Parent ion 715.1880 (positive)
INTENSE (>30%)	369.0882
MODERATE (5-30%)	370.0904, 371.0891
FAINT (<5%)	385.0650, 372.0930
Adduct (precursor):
[2M+Na]+
Neutral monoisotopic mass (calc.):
346.0987
Formula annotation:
C17H18N2O4S
Ion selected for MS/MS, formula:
C34H36N4NaO8S2+
Major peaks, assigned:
369.0882 C17H18N2NaO4S+
MS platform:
Bruker timsTOF Pro 2
Energy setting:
20 eV
CCS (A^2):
253.6
